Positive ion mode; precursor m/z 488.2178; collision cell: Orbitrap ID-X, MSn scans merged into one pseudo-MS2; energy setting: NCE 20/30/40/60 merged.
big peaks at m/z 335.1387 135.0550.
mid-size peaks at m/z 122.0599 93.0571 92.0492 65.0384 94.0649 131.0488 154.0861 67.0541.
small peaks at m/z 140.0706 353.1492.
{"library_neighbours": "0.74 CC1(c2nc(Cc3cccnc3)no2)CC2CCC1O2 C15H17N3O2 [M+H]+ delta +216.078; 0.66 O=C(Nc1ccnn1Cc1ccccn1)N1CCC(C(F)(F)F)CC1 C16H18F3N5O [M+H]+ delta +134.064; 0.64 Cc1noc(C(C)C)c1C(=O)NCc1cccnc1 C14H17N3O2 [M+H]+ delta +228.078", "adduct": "[M+H]+", "formula": "C28H29N3O5", "precursor_ion": "C28H30N3O5+", "fragments": "335.1387 C20H19N2O3+; 154.0861 C8H12NO2+; 135.0550 C7H7N2O+; 122.0599 C7H8NO+; 94.0649 C6H8N+; 93.0571 C6H7N+; 92.0492 C6H6N+", "groups": "ester; lactam; ketone; methoxy; benzene ring; pyridine", "smiles": "COC(=O)c1[nH]c(C)c(C(O)=C2C(=O)C(=O)N(Cc3cccnc3)C2c2ccc(C(C)C)cc2)c1C"}
